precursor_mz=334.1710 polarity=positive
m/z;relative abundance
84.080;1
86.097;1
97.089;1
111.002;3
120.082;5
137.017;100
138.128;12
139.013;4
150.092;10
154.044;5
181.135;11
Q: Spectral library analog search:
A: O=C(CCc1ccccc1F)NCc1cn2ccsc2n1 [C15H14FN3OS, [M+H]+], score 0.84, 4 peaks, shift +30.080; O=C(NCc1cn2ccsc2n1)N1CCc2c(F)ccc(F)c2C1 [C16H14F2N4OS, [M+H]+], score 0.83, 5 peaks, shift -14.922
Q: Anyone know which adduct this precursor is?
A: [M+H]+
Q: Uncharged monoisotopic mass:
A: 333.1623
Q: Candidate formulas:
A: C13H21F6N3 (-0.7 ppm), C16H23N5OS (+4.2 ppm), C13H19N9O2 (-7.3 ppm), C13H21F2N5O3 (+7.4 ppm); 32 CHNOPSFCl formulas within 10 ppm
Q: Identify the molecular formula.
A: C16H23N5OS
Q: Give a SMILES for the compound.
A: CN1C2CCCC1CC(NC(=O)NCc1cn3ccsc3n1)C2
Q: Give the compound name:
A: 3-({imidazo[2,1-b][1,3]thiazol-6-yl}methyl)-1-{9-methyl-9-azabicyclo[3.3.1]nonan-3-yl}urea
Q: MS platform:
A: Bruker timsTOF Pro 2
Q: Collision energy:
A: 40 eV
Q: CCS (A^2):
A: 187.7
